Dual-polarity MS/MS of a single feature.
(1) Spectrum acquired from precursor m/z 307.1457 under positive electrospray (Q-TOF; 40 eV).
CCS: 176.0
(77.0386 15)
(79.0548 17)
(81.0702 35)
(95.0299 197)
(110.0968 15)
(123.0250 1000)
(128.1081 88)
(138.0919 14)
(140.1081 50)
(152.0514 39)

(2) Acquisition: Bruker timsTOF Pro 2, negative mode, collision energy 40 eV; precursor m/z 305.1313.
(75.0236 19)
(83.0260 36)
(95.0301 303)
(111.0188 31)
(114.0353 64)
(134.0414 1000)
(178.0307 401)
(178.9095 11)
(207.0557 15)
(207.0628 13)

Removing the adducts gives 306.1384 from 307.1457 as [M+H]+, 306.1386 from 305.1313 as [M-H]-.
{"formula": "C16H19FN2O3", "fragments": "from the [M-H]- precursor, 178.0307 C9H5FNO2-; 134.0414 C8H5FN-; 114.0353 C8H4N-; 111.0188 C4H3N2O2-; 95.0301 C6H4F-", "smiles": "O=C(NCC(=O)N1CC2(CCOCC2)C1)c1cccc(F)c1"}
